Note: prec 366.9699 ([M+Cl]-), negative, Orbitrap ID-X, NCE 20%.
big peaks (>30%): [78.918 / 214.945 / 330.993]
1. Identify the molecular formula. C11H13BrN2O5
2. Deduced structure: O=c1[nH]c(=O)n(C2CC(O)C(CO)O2)cc1C=CBr
3. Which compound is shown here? Brivudine
